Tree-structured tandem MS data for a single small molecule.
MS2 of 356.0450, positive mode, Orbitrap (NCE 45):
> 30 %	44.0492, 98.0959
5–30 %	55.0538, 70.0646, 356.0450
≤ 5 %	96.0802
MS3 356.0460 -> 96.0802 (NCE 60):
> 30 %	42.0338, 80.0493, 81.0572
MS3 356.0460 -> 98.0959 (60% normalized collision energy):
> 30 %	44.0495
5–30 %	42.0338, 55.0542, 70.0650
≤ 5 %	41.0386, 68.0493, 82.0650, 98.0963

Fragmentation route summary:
C16H16Cl2NO4+ -(C10H6Cl2O4)-> C6H10N+
C16H16Cl2NO4+ -(C10H4Cl2O4)-> C6H12N+
ADDUCT: [M+H]+
FORMULA: C16H15Cl2NO4
SMILES: CN1CCC(OC(=O)c2cc3cc(Cl)cc(Cl)c3oc2=O)CC1
